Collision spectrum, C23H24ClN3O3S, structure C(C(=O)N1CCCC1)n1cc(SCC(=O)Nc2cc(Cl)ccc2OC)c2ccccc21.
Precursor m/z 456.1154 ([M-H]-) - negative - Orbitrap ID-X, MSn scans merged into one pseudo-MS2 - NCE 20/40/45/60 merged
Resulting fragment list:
132.009[24%] 140.998[29%] 147.015[100%] 160.022[86%] 167.986[90%] 171.015[29%] 200.017[61%] 228.012[33%]
